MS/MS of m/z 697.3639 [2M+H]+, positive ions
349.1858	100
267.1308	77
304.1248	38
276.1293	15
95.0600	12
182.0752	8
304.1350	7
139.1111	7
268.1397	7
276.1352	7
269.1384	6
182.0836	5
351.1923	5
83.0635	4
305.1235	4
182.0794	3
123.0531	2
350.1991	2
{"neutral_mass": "348.1773", "formula": "C15H23F3N4O2", "fragments": "95.0600 C5H7N2+", "smiles": "CN(C)C(C(=O)N1CCC(CO)(C(F)(F)F)CC1)c1cncn1C", "instrument": "Bruker timsTOF Pro 2", "collision_energy": "60 eV", "ccs": "243.4"}
